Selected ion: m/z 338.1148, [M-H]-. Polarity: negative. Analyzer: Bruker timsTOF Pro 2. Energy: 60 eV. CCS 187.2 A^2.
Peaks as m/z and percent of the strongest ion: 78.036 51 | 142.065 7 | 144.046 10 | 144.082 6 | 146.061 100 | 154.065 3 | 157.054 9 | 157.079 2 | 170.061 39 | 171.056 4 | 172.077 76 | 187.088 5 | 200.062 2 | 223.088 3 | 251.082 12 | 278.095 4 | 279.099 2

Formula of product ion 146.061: C9H8NO-
If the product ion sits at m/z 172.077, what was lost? C7H6N2O3
Which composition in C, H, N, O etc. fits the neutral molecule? C18H17N3O4
Best-matching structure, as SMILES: CC(NC(=O)c1ccc(C(=O)O)nc1)c1ccc2c(c1)CCC(=O)N2
